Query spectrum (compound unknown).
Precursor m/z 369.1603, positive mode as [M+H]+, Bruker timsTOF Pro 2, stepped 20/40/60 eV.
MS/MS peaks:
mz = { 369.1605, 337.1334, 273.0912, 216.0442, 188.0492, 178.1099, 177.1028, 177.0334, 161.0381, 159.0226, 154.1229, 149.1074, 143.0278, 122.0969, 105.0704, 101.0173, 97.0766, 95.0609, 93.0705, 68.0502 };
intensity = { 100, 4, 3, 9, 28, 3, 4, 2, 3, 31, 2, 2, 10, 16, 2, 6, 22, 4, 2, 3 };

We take [M+H]+, so the intact neutral weighs 369.1603 - 1.0073 = 368.1530 Da.
Candidates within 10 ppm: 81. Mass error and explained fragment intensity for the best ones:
C13H25FN4O5S +0.1 ppm, 95%
C15H22FN6O2P +1.2 ppm, 88%
C16H24N4O4S +3.3 ppm, 100%
Best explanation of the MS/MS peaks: C16H24N4O4S (+3.3 ppm, RDBE 7).
With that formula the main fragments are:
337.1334 C15H21N4O3S+, loss of methanol (CH4O)
177.1028 C10H13N2O+, loss of C6H12N2O3S
161.0381 C5H9N2O2S+, loss of C11H16N2O2
143.0278 C5H7N2OS+, loss of C11H18N2O3
122.0969 C8H12N+, loss of C8H13N3O4S
101.0173 C3H5N2S+, loss of C13H20N2O4
97.0766 C5H9N2+, loss of C11H16N2O4S
95.0609 C5H7N2+, loss of C11H18N2O4S
Assign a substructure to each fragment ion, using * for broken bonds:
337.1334 *C1C2CC3CN(C(=O)CNS(=O)(=O)c4cn(C)c(C)n4)C1C3C2
177.1028 *NCC(=O)N1CC2CC3CC2C1C3*
161.0381 *S(=O)(=O)c1cn(C)c(C)n1
122.0969 *C1C2CC3CN(*)C1C3C2
In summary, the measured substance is O=S(=O)(NCC(=O)N1CC2CC3CC2C1C3OC)c1cn(C)c(C)n1, of composition C16H24N4O4S.
